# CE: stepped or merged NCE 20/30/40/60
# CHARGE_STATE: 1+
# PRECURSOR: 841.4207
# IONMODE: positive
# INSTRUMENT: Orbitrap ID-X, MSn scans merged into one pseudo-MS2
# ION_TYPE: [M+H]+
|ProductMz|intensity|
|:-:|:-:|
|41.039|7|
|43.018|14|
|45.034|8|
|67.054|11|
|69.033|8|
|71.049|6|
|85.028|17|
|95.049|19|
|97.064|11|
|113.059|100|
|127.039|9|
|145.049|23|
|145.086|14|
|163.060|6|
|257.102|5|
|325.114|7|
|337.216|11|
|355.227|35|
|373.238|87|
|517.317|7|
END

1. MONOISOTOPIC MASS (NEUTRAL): 840.4144
2. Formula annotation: C42H64O17
3. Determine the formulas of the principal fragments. 373.238 C23H33O4+; 355.227 C23H31O3+; 113.059 C6H9O2+
4. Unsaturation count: 11
5. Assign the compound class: Organooxygen compounds / Carbohydrates and carbohydrate conjugates
6. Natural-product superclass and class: Terpenoids > Steroids > Cardenolides
7. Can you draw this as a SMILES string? COC1CC(OC2CCC3(C)C(CCC45CCC(C6=CC(=O)OC6)C(C)(CCC43)C5=O)C2)OC(C)C1OC1OC(COC2OC(CO)C(O)C(O)C2O)C(O)C(O)C1O
8. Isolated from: Nerium oleander
